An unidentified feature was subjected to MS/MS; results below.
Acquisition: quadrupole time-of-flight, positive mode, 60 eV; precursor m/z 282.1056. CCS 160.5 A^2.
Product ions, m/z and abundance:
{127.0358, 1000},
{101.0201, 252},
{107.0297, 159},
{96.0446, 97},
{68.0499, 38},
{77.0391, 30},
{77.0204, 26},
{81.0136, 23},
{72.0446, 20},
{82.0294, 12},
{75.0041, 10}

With [M+H]+ as the ion type, we get M = 282.1056 - 1.0073 = 281.0983.
Neutral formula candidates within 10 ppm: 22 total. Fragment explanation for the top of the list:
C10H14F3N3O3 -1.4 ppm, 90%
C13H13F2N3O2 +2.6 ppm, 100%
C11H18F2NO3P -3.2 ppm, 90%
C8H14ClF2N7 +5.7 ppm, 90%
Preferred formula C13H13F2N3O2 -- +2.6 ppm, RDBE 8, strongest fragment support.
Fragment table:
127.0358 C7H5F2+, loss of C6H9N3O2
107.0297 C7H4F+, loss of C6H10FN3O2
96.0446 C5H6NO+, loss of C8H8F2N2O
77.0391 C6H5+, loss of C7H9F2N3O2; phenyl
68.0499 C4H6N+, loss of C9H8F2N2O2
Confirmed: C(NC(=O)NCc1cc(F)ccc1F)c1cc(C)no1 (C13H13F2N3O2).
